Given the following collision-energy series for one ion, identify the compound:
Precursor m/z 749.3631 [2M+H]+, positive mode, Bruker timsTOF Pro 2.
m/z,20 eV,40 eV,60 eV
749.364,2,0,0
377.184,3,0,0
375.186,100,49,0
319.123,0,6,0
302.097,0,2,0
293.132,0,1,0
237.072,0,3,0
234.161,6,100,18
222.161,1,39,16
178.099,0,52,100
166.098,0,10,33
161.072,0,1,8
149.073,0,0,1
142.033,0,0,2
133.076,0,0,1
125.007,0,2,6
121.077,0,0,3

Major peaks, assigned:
234.161 C13H20N3O+, 222.161 C12H20N3O+, 178.099 C9H12N3O+, 166.098 C8H12N3O+
From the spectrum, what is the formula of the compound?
C19H26N4O2S
Structure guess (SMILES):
Cc1cc(C(=O)NCC2CC(=O)N(C(C)(C)C)C2c2cnn(C)c2)cs1
